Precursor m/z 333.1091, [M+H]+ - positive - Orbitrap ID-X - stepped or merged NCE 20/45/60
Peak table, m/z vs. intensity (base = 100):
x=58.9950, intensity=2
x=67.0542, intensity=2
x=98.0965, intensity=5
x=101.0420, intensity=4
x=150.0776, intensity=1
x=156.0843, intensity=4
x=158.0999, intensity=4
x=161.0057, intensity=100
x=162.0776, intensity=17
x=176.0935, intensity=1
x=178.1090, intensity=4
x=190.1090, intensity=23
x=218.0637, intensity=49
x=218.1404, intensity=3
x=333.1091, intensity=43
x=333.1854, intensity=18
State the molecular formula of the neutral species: C17H20N2OS2. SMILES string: O=C(NCCCN1CC2CC1CS2)c1cc2ccccc2s1.
